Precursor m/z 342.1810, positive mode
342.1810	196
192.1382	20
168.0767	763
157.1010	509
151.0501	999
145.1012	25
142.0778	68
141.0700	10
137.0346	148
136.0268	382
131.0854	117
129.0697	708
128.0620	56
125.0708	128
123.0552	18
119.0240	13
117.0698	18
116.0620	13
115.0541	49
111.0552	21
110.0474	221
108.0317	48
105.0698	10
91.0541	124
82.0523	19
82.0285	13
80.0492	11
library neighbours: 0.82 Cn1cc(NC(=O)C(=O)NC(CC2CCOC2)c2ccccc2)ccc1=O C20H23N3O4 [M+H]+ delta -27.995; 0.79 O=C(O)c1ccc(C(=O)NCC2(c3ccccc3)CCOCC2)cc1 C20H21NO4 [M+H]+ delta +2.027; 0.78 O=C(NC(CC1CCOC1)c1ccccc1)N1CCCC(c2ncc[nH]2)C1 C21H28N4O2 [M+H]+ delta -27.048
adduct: [M+H]+
formula: C19H23N3O3
fragments: 168.0767 C7H10N3O2+, 157.1010 C12H13+, 151.0501 C7H7N2O2+, 137.0346 C6H5N2O2+, 136.0268 C6H4N2O2+, 129.0697 C10H9+, 125.0708 C6H9N2O+, 110.0474 C5H6N2O+
smiles: COc1ccc(NC(=O)NC(CC2CCOC2)c2ccccc2)cn1
instrument: Orbitrap ID-X
collision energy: stepped or merged NCE 20/30/60
